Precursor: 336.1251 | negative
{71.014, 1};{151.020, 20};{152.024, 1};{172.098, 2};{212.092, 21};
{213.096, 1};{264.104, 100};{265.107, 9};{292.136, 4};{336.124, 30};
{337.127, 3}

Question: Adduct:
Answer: [M-H]-
Question: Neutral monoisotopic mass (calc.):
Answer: 337.1326
Question: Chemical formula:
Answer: C17H20FNO5
Question: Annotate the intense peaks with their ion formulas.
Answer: 264.104 C14H15FNO3-, 212.092 C10H14NO4-, 151.020 C8H4FO2-
Question: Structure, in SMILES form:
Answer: O=C(O)CCN(CC1CCCO1)C(=O)C1Cc2cccc(F)c2O1
Question: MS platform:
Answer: Bruker timsTOF Pro 2
Question: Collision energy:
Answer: 20 eV
Question: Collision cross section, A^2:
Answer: 182.6
